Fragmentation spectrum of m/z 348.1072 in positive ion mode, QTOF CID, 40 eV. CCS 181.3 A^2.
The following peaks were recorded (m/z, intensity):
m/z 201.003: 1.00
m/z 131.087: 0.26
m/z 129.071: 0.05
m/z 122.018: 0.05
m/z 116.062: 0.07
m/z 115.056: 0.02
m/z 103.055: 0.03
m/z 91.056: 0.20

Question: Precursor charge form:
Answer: [M+H]+
Question: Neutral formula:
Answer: C18H18FNO3S
Question: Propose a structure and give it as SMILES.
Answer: C1CCC(c2ccccc2)N1C(=O)c1cc(S(C)(=O)=O)ccc1F
